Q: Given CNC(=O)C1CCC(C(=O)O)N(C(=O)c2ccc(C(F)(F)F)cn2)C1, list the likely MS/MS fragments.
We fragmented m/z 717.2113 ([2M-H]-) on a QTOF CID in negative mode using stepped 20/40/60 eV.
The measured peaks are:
358.102 <100.0%>(C15H15F3N3O4-)  314.112 <10.0%>(C14H15F3N3O2-)  286.117 <22.5%>(C13H15F3N3O-)  266.111 <14.5%>(C13H14F2N3O-)  246.105 <8.5%>  229.096 <2.4%>(C11H12F3N2-)  209.089 <3.4%>
